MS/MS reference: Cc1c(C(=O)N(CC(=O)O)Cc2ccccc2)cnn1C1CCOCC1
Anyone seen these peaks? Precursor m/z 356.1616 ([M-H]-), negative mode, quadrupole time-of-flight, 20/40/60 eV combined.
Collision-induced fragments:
108.033 4 = C5H4N2O-
136.051 5 = C6H6N3O-
165.104 7 = C9H13N2O-
166.088 16 = C9H12NO2-
187.087 4
196.065 6 = C12H8N2O-
211.088 16 = C13H11N2O-
228.115 20 = C13H14N3O-
312.173 35 = C18H22N3O2-
356.162 100 = C19H22N3O4-
